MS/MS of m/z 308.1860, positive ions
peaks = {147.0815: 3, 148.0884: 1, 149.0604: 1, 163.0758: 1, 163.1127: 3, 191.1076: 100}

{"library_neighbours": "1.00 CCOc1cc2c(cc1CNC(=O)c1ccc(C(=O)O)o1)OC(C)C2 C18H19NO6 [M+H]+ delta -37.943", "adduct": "[M+H]+", "formula": "C17H25NO4", "precursor_ion": "C17H26NO4+", "smiles": "CCCN(CC(=O)O)Cc1cc2c(cc1OCC)CC(C)O2", "instrument": "Bruker timsTOF Pro 2", "collision_energy": "20 eV", "ccs": "173.3"}
